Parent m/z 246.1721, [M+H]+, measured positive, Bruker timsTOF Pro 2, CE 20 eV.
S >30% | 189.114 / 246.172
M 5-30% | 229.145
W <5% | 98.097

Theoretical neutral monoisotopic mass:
245.1640
Empirical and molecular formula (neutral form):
C13H19N5
Can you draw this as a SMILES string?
CCc1nc(C#N)cc(N2CC(C)NC(C)C2)n1
